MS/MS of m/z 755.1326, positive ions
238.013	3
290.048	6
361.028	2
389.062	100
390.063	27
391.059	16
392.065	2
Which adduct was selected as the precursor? [2M+Na]+. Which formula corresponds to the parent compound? C16H18N2O4S2. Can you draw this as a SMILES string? Cc1csc(C2(NS(=O)(=O)c3cccc4c3OCCO4)CCC2)n1. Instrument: Bruker timsTOF Pro 2. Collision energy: stepped 20/40/60 eV. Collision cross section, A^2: 253.3.
